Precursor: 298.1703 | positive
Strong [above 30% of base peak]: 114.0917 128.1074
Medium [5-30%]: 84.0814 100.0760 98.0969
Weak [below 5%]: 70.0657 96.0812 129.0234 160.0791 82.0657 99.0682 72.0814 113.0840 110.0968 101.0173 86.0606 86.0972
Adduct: [M+H]+
Candidate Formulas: C10H24FN5O2S (-1.5 ppm), C13H23N5OS (+2.3 ppm), C10H27N5OS2 (-9.0 ppm); 19 CHNOPSFCl formulas within 10 ppm
Formula: C13H23N5OS
Fragments: 129.0234 C3H5N4S+, 128.1074 C7H14NO+, 114.0917 C6H12NO+, 100.0760 C5H10NO+, 98.0969 C6H12N+, 96.0812 C6H10N+, 84.0814 C5H10N+, 70.0657 C4H8N+
Smiles: CC1CN(CCSc2nnnn2C2CCCC2)CCO1
Instrument: Bruker timsTOF Pro 2
Collision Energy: 40 eV
Ccs: 170.5
